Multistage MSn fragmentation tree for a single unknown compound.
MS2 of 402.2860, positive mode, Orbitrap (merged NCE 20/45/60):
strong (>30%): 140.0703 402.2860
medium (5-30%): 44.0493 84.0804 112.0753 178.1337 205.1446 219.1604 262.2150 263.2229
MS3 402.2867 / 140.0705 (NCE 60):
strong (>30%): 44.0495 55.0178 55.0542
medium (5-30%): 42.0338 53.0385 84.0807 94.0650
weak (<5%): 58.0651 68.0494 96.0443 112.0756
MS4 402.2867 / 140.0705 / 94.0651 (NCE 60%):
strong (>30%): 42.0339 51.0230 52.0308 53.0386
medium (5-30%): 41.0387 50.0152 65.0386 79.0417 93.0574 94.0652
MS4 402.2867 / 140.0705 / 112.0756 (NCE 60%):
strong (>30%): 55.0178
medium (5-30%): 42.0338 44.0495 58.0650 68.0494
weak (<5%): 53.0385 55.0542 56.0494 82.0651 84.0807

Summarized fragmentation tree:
C22H36N5O2+, minus C15H26N4 gives C7H10NO2+, minus CH2O2 gives C6H8N+
C22H36N5O2+, minus C15H26N4 gives C7H10NO2+, minus CO gives C6H10NO+
Q: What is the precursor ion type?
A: [M+H]+
Q: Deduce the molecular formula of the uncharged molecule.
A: C22H35N5O2
Q: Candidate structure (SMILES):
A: Cc1cc(CN(CC(C)C)C(=O)C2CCN(C)C(=O)C2)nc(N2CCCCC2)n1
